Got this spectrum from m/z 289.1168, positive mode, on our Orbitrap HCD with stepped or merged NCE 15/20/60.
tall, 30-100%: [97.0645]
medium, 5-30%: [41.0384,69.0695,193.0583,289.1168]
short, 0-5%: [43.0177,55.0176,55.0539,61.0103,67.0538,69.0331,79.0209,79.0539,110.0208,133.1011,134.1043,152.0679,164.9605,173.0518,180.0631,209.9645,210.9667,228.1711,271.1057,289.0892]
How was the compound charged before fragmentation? [M+H]+. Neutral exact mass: 288.1086. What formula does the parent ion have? C13H16F3N2O2+. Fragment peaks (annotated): 193.0583 C7H8F3N2O+, 97.0645 C6H9O+, 69.0695 C5H9+, 43.0177 C2H3O+, 41.0384 C3H5+. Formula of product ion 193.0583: C7H8F3N2O+. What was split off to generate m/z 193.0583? C6H8O. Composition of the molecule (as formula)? C13H15F3N2O2. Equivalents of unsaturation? 6. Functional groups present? amide, pyridine, trifluoromethyl. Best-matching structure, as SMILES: CC1(C)CC1C(=O)Nc1cccn(CC(F)(F)F)c1=O.
